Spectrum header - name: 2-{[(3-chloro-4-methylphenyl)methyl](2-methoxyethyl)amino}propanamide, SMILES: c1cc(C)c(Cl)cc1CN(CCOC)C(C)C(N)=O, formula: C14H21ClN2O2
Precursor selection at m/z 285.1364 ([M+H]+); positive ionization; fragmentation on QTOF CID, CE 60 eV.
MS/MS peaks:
- high: 77.0393 [C6H5+] 103.0546 [C8H7+] 104.0623 [C8H8+] 139.0314 [C8H8Cl+]
- mid: 102.0468 [C8H6+]
